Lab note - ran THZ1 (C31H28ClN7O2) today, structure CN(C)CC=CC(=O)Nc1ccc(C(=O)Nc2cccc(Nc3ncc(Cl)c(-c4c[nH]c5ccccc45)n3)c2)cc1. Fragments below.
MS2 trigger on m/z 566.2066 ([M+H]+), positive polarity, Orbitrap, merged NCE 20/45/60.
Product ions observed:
S (30-100%): [112.0754, 186.0552]
M (5-30%): [82.0649, 84.0806, 94.0649, 120.0443, 130.0651, 158.0601, 160.0757, 336.1021, 566.2066]
W (0-5%): [231.1131]
